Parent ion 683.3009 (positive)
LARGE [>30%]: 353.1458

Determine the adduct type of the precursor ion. [2M+Na]+
What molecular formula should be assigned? C16H21F3N2O2
Parent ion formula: C32H42F6N4NaO4+
Sum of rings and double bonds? 6
Instrument: Bruker timsTOF Pro 2
CE: 60 eV
CCS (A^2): 252.8
